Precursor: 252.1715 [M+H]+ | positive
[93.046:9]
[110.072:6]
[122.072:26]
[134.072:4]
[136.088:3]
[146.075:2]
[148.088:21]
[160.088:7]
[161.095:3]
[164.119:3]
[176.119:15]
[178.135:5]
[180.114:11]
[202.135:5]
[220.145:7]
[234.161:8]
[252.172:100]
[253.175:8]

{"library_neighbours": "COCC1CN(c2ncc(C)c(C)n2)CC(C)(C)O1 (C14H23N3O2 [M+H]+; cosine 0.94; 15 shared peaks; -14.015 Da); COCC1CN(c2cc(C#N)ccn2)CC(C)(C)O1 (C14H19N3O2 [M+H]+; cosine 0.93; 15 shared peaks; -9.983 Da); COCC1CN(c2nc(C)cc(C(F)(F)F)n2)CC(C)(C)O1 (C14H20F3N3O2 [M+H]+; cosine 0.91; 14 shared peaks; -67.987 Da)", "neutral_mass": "251.1634", "candidate_formulas": "C10H22FN3O3 (-1.2 ppm), C13H21N3O2 (+3.4 ppm), C8H22ClN7 (+6.8 ppm); 5 CHNOPSFCl formulas within 10 ppm", "formula": "C13H21N3O2", "precursor_ion": "C13H22N3O2+", "fragments": "234.161 C13H20N3O+; 220.145 C12H18N3O+; 180.114 C9H14N3O+; 176.119 C10H14N3+; 160.088 C9H10N3+; 148.088 C8H10N3+; 122.072 C6H8N3+; 93.046 C5H5N2+", "neutral_losses": "H2O (water) to 234.161, CH4O (methanol) to 220.145", "smiles": "C1N(c2nccc(C)n2)CC(COC)OC1(C)C", "instrument": "Bruker timsTOF Pro 2", "collision_energy": "stepped 20/40/60 eV", "ccs": "155.7"}
